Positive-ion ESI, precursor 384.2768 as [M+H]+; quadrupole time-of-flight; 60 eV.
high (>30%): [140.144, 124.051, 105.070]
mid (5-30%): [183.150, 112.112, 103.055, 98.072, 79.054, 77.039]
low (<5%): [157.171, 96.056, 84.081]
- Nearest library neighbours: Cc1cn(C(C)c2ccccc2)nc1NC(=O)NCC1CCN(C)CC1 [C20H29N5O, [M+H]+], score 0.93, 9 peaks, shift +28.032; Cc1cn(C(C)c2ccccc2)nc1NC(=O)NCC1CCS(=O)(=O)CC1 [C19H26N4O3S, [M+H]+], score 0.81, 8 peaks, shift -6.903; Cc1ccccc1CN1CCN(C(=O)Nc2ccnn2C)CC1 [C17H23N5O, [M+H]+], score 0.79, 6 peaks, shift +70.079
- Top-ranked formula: C22H33N5O
- Precursor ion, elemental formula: C22H34N5O+
- Assign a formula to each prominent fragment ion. 183.150 C10H19N2O+; 140.144 C9H18N+; 124.051 C5H6N3O+; 112.112 C7H14N+; 105.070 C8H9+; 103.055 C8H7+; 79.054 C6H7+; 77.039 C6H5+
- RDB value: 9
- Annotation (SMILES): CCN1CCC(CCNC(=O)Nc2nn(C(C)c3ccccc3)cc2C)CC1
